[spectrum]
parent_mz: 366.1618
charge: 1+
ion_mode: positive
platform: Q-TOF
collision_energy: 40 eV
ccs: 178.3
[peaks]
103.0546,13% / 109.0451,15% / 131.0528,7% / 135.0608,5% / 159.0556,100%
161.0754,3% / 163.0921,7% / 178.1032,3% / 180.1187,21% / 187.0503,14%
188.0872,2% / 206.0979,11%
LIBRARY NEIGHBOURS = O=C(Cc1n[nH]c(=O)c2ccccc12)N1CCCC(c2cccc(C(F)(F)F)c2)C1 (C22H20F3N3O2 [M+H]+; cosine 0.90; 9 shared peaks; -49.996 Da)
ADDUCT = [M+H]+
CANDIDATE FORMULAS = C21H20FN3O2 (+1.6 ppm), C15H28ClF4NS (-6.0 ppm), C9H26F2N7O2PS (-8.0 ppm), C20H28ClNOS (-9.6 ppm); 73 CHNOPSFCl formulas within 10 ppm
FORMULA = C21H20FN3O2
DIAGNOSTIC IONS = 109.0451 = fluorobenzyl
SMILES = c1(CC(=O)N2CCCC2Cc2cccc(F)c2)n[nH]c(=O)c2ccccc12
